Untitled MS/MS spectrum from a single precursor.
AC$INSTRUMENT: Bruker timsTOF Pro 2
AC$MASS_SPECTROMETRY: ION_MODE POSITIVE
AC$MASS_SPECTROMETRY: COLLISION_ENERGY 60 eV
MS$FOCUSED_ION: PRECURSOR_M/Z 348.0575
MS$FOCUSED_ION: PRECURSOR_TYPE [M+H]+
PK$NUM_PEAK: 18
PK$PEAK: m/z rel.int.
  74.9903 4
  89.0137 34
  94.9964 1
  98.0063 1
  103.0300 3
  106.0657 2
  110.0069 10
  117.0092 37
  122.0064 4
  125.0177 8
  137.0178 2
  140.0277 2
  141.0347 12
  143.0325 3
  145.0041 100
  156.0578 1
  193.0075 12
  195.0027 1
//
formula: C16H14ClN3O2S
smiles: CSc1[nH]c(=O)c(C(=O)N(C)c2ccc(C)c(Cl)c2)cc1C#N
